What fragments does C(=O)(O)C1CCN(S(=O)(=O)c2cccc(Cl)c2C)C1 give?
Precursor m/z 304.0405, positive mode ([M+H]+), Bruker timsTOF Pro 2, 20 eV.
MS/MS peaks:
| m/z | rel. int. |
|---|---|
| 125.016 | 226 |
| 153.022 | 25 |
| 188.978 | 328 |
| 206.074 | 103 |
| 258.035 | 999 |
| 286.030 | 631 |
| 304.040 | 43 |
